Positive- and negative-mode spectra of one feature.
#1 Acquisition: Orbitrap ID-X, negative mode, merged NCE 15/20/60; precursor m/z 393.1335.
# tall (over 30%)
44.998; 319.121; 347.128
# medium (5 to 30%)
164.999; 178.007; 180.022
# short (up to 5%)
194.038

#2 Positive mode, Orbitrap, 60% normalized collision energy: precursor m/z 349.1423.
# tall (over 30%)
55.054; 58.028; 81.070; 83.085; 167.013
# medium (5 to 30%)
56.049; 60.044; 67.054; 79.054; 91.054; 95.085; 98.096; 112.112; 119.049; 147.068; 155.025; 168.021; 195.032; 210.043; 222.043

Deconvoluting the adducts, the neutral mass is 348.1353 from 393.1335 as [M+HCOO]-, 348.1350 from 349.1423 as [M+H]+.
formula	C17H21ClN4O2
fragments	from the [M+HCOO]- precursor, 347.128 C17H20ClN4O2-
smiles	c1cc(Cl)c(OC)cc1-c1cn(CC(=O)NC2CCCCC2)nn1
name	2-[4-(4-chloro-3-methoxyphenyl)-1H-1,2,3-triazol-1-yl]-N-cyclohexylacetamide
